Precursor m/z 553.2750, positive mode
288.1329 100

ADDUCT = [2M+Na]+
FORMULA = C13H19N3O3
FRAGMENTS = 288.1329 C13H19N3NaO3+
INSTRUMENT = Bruker timsTOF Pro 2
COLLISION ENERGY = 20/40/60 eV combined
CCS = 253.2
